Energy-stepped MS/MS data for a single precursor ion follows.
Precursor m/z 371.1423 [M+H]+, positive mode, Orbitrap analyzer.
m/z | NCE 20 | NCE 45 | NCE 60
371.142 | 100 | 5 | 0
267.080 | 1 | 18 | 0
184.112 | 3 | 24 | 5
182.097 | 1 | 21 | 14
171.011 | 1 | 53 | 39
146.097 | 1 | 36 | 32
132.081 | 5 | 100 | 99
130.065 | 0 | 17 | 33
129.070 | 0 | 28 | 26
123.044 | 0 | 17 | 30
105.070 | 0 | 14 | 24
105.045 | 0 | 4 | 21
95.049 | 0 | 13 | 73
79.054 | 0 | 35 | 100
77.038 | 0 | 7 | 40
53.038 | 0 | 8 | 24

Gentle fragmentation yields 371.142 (C20H23N2O3S+) as the main ion, while stronger fragmentation makes 79.054 (C6H7+) the main ion.
Neutral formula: C20H22N2O3S. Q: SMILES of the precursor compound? COc1ccccc1S(=O)(=O)NCC#CCN1CCc2ccccc2C1.
